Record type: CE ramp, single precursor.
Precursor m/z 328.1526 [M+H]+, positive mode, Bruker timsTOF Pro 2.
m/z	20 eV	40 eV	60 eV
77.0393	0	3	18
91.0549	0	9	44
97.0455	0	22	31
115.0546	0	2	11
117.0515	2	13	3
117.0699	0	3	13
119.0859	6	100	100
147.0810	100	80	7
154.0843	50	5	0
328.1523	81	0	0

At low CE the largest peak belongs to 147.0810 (C10H11O+); by high CE, 119.0859 (C9H11+) is largest.
Question: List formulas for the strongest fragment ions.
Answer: 154.0843 C6H11F3N+; 147.0810 C10H11O+; 119.0859 C9H11+; 117.0699 C9H9+; 117.0515 C6H7F2+; 115.0546 C9H7+
Question: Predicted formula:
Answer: C17H20F3NO2
Question: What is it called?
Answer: 5,6-dimethyl-N-{[1-(trifluoromethyl)cyclobutyl]methyl}-2,3-dihydro-1-benzofuran-2-carboxamide
Question: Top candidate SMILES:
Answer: Cc1cc2c(cc1C)OC(C(=O)NCC1(C(F)(F)F)CCC1)C2
